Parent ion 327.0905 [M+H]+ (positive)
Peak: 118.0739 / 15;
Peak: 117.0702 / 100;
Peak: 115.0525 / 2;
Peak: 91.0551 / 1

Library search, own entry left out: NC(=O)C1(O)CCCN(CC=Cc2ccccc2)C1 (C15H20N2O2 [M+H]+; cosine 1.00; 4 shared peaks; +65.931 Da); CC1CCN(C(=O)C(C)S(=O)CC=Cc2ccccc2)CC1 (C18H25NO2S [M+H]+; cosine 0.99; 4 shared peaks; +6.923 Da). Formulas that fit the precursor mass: C16H14N4O2S (-1.6 ppm), C13H15ClF4N2O (+7.1 ppm), C11H11F5N4O2 (+9.2 ppm); 80 CHNOPSFCl formulas within 10 ppm. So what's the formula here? C16H14N4O2S. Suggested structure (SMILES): O=C(Cc1csc(-c2nnc[nH]2)n1)OCC=Cc1ccccc1. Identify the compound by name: 3-phenylprop-2-en-1-yl 2-[2-(4H-1,2,4-triazol-3-yl)-1,3-thiazol-4-yl]acetate. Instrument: Bruker timsTOF Pro 2. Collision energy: 20 eV. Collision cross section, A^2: 263.5.
